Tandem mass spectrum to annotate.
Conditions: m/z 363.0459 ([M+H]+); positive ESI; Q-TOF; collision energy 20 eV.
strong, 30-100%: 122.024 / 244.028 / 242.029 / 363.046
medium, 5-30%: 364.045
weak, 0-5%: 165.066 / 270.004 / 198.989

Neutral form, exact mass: 362.0378
Formula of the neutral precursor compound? C15H15BrN4O2
What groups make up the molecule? amide, pyridine, piperazine, aryl bromide
SMILES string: O=C(c1ccc(O)nc1)N1CCN(c2ccc(Br)cn2)CC1
